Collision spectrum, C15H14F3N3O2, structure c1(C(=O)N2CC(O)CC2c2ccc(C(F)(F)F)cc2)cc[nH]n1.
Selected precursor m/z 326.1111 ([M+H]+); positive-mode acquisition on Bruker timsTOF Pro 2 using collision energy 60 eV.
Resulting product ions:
       m/e  Rel. Int. annotation
    95.024        100   C4H3N2O+
   128.062          5
   177.051         11   C11H7F2+
CCS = 171.9
